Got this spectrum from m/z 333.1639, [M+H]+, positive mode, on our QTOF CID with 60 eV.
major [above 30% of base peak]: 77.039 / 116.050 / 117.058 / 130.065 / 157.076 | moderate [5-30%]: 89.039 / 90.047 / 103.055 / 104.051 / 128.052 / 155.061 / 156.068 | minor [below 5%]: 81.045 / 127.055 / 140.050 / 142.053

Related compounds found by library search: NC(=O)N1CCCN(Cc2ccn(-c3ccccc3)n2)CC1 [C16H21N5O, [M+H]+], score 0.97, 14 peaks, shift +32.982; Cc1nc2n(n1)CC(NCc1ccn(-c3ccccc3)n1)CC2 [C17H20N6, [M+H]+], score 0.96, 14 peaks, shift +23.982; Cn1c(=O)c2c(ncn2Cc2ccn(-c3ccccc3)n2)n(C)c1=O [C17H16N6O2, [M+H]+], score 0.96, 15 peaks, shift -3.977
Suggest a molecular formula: C18H24N2O2S
Fragment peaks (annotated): 157.076 C10H9N2+, 156.068 C10H8N2+, 155.061 C10H7N2+, 142.053 C9H6N2+, 140.050 C10H6N+, 77.039 C6H5+
functional_groups: sulfone; benzene ring; pyrazole
Can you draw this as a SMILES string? O=S(=O)(CCCC1CCCC1)Cc1ccn(-c2ccccc2)n1
